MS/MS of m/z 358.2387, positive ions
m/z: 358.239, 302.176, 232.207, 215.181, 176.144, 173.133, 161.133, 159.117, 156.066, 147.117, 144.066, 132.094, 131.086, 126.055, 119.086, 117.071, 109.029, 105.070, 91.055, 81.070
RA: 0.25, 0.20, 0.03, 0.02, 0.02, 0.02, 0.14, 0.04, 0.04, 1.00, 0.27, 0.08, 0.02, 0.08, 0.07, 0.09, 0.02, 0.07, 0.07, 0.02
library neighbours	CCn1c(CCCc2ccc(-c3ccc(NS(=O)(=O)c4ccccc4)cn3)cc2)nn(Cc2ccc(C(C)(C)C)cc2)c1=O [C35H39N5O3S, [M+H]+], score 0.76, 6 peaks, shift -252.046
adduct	[M+H]+
formula	C22H31NO3
precursor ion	C22H32NO3+
fragments	302.176 C18H24NO3+, 147.117 C11H15+, 144.066 C6H10NO3+
diagnostic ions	91.055 = benzyl/tropylium
smiles	CC(C)(C)c1ccc(CC2(C)CCCN2C(=O)CC2COC(=O)C2)cc1
instrument	Bruker timsTOF Pro 2
collision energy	40 eV
ccs	187.7
